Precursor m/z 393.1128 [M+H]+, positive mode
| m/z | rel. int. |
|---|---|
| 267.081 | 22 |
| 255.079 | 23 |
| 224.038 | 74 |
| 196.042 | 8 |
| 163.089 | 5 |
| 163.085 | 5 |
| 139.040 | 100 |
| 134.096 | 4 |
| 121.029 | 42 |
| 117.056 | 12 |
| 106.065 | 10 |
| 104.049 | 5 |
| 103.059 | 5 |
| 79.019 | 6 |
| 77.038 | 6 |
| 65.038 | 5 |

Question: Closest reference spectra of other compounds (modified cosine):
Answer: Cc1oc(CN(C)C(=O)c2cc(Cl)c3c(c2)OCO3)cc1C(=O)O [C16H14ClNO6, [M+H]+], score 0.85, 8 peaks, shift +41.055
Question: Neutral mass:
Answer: 392.1042
Question: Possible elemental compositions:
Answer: C18H20N2O6S (+3.4 ppm), C12H25FN2O7S2 (-8.2 ppm), C14H29ClO6S2 (-9.9 ppm); 177 CHNOPSFCl formulas within 10 ppm
Question: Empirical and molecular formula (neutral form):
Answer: C18H20N2O6S
Question: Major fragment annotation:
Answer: 267.081 C12H15N2O3S+, 255.079 C11H15N2O3S+, 224.038 C10H10NO3S+, 196.042 C9H10NO2S+, 139.040 C7H7O3+, 121.029 C7H5O2+, 106.065 C7H8N+, 79.019 C5H3O+
Question: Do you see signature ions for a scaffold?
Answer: 77.038 = phenyl
Question: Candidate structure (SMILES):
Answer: Cc1oc(CN(C)C(=O)c2cccc(N3CCCS3(=O)=O)c2)cc1C(=O)O
Question: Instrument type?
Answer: Bruker timsTOF Pro 2
Question: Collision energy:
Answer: 20/40/60 eV combined
Question: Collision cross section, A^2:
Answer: 199.6
